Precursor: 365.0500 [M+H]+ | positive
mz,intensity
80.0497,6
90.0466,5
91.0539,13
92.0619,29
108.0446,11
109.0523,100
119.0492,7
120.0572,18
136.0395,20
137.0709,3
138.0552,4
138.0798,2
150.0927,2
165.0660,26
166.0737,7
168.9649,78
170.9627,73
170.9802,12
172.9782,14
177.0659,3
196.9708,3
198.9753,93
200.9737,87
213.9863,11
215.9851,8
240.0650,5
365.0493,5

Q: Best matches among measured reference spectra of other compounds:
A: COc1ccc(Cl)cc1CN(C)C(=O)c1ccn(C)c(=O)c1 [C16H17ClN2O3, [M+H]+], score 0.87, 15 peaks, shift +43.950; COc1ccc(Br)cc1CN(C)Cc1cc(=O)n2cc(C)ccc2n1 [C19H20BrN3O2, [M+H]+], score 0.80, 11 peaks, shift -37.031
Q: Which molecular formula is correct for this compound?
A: C16H17BrN2O3
Q: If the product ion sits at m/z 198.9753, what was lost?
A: C8H10N2O2
Q: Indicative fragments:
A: 91.0539 = benzyl/tropylium
Q: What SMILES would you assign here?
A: COc1ccc(Br)cc1CN(C)C(=O)c1ccn(C)c(=O)c1
Q: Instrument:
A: Bruker timsTOF Pro 2
Q: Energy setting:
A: 40 eV
Q: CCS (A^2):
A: 171.1
